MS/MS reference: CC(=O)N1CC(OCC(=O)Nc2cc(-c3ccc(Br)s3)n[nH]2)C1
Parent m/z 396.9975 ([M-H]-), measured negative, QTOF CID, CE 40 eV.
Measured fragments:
78.9178 34 Br-
158.0709 4
162.0127 4 C7H4N3S-
188.0265 13
200.0290 100 C10H6N3S-
201.0278 10
241.9379 24 C7H5BrN3S-
279.9546 82 C10H7BrN3S-
CCS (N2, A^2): 200.2
